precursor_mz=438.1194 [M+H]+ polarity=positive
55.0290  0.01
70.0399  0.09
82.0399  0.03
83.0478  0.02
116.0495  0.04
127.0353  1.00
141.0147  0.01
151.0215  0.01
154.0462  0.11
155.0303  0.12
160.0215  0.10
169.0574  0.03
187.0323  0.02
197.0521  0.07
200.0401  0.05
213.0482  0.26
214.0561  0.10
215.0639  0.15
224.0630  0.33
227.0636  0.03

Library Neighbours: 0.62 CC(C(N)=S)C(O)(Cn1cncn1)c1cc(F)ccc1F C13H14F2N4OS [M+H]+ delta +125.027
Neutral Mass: 437.1122
Formula: C22H17F2N5OS
Rdbe: 16
Class: Benzenoids > Benzene and substituted derivatives > Phenylpropanes
Smiles: CC(c1nc(-c2ccc(C#N)cc2)cs1)C(O)(Cn1cncn1)c1cc(F)ccc1F
Name: Isavuconazole
Instrument: Orbitrap ID-X
Collision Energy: NCE 60
